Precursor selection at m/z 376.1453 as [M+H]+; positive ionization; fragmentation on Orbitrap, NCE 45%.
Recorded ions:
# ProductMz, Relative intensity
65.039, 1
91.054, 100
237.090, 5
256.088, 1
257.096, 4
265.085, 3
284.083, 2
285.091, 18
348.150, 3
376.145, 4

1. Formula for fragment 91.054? C7H7+
2. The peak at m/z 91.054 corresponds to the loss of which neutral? C15H12FN3O2
3. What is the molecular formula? C22H18FN3O2
4. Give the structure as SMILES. c1cccc(COc2ccc3c(Nc4cc(O)c(C)cc4F)ncnc3c2)c1
